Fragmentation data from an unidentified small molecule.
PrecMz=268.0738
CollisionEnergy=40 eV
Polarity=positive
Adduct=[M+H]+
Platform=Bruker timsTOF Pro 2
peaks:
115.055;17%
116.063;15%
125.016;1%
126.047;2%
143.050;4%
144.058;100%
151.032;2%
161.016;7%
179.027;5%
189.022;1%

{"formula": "C13H14ClNO3", "smiles": "OC(=O)CCNC(=O)C1CC1c1ccccc1Cl"}
